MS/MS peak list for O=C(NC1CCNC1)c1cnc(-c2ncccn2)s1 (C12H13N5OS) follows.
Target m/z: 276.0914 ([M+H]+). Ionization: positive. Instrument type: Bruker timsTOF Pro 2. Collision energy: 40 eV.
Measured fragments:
[
[162.0123,1000] = C7H4N3S+
[190.0072,448] = C8H4N3OS+
[164.0282,85] = C7H6N3S+
[70.0658,22] = C4H8N+
]
